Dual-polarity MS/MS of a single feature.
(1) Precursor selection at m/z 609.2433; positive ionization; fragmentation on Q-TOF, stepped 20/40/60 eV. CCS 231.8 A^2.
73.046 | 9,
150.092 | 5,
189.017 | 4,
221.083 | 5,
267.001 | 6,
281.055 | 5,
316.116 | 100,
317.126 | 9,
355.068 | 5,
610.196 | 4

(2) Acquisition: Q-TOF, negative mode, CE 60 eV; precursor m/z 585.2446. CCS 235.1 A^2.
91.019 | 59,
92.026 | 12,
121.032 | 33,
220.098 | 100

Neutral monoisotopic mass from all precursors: 293.1270 from 609.2433 as [2M+Na]+; 293.1259 from 585.2446 as [2M-H]-.
1. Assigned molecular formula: C15H19NO5
2. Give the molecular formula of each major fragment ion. from the [2M+Na]+ precursor, 316.116 C15H19NNaO5+; 150.092 C9H12NO+
3. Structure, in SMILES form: CC(C)CN(CCC(=O)O)C(=O)c1cccc2c1OCO2
